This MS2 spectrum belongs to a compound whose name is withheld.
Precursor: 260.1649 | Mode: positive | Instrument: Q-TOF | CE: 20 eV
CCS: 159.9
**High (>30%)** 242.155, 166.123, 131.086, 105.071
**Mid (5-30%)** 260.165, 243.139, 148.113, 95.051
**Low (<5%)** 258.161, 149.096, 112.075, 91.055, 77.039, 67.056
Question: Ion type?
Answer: [M+H]+
Question: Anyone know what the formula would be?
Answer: C16H21NO2
Question: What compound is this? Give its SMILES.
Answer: Cc1ccc(CC(CO)NC(=O)C2CC=CC2)cc1
Question: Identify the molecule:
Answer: N-[1-hydroxy-3-(4-methylphenyl)propan-2-yl]cyclopent-3-ene-1-carboxamide
